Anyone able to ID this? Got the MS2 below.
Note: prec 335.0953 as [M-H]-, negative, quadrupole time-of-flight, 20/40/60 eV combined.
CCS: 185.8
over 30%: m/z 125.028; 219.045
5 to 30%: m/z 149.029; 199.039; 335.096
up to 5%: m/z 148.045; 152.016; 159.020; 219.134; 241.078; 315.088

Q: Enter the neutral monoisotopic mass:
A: 336.1023
Q: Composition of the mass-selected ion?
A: C18H12FN4O2-
Q: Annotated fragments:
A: 199.039 C10H5N3O2-
Q: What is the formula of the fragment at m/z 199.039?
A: C10H5N3O2-
Q: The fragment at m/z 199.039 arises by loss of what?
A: C8H7FN
Q: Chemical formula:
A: C18H13FN4O2
Q: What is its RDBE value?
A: 14
Q: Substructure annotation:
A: amide, nitrile, benzene ring, pyrazole, aryl fluoride
Q: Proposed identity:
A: N-{4-[(3-cyanophenyl)methoxy]-3-fluorophenyl}-1H-pyrazole-3-carboxamide
Q: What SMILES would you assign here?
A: N#Cc1cccc(COc2ccc(NC(=O)c3cc[nH]n3)cc2F)c1
